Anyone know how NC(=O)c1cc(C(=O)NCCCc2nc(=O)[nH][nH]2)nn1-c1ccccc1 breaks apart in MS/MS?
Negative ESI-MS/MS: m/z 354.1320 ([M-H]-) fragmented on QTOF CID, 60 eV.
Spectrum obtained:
mzs = [186.0673, 143.0610, 124.0516, 117.0453, 116.0500, 92.0499]
intensities = [54, 475, 47, 140, 271, 999]
ann = ["C10H8N3O-", "C9H7N2-", "C5H6N3O-", "", "", ""]
Ion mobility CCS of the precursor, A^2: 196.2
